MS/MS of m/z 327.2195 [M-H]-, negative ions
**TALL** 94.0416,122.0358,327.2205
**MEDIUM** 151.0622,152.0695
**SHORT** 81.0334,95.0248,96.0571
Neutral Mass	328.2263
Formula	C19H28N4O
Fragments	152.0695 C6H8N4O-, 151.0622 C6H7N4O-, 122.0358 C5H4N3O-, 96.0571 C4H6N3-, 94.0416 C4H4N3-
Smiles	CC(C)(C)c1ccc(C(C)(C)CNC(=O)CCc2nnc[nH]2)cc1
Name	N-[2-(4-tert-butylphenyl)-2-methylpropyl]-3-(4H-1,2,4-triazol-3-yl)propanamide
Instrument	Bruker timsTOF Pro 2
Collision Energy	40 eV
Ccs	186.1
